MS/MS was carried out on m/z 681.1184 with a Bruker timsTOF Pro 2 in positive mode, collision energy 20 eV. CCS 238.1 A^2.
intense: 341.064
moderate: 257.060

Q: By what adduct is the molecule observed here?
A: [2M+H]+
Q: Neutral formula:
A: C14H16N2O4S2
